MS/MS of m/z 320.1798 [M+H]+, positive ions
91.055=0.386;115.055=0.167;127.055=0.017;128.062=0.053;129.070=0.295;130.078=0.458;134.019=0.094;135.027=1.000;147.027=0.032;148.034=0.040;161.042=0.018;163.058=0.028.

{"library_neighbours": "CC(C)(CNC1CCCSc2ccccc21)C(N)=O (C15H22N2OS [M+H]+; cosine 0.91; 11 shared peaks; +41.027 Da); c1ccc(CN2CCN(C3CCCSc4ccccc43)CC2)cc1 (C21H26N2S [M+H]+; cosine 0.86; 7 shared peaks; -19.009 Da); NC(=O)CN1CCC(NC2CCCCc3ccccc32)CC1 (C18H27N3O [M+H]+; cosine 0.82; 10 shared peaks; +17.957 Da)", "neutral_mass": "319.1718", "candidate_formulas": "C17H25N3OS (+2.2 ppm), C22H22FN (-3.5 ppm), C16H30ClNOS (-3.6 ppm), C9H21F4N7O (-5.8 ppm), C19H23F2NO (-7.0 ppm); 24 CHNOPSFCl formulas within 10 ppm", "formula": "C17H25N3OS", "smiles": "NC(=O)CN1CCC(NC2CCCSc3ccccc32)CC1", "instrument": "Bruker timsTOF Pro 2", "collision_energy": "60 eV", "ccs": "172.2"}
